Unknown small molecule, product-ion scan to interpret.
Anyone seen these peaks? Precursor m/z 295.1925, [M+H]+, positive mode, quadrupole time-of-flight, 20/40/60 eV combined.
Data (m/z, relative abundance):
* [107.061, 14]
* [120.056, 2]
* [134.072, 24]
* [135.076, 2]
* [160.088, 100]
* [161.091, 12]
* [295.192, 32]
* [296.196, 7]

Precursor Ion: C18H23N4+
Formula: C18H22N4
Rdbe: 10
Groups: aniline nitrogen; benzene ring; imidazole; pyrimidine
Smiles: CCc1cccc(C)c1NCc1cn2c(C)cc(C)nc2n1
